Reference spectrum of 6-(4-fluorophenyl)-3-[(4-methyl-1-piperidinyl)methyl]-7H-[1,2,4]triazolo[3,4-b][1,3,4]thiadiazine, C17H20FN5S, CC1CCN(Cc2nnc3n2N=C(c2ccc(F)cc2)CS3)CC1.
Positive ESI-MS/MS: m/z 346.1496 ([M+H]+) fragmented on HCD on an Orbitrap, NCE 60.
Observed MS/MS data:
{44.0493, 0.075} {69.0696, 0.046} {70.0648, 0.151} {112.1117, 1.000}
